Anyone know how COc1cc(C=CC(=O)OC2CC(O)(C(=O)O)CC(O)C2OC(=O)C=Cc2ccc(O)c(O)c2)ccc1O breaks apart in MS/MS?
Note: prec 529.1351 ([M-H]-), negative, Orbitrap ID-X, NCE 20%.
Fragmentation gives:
367.1027 (100), 173.0448 (48), 529.1352 (20), 335.0767 (10), 179.0339 (7), 193.0493 (5), 161.0235 (4), 349.0923 (3)
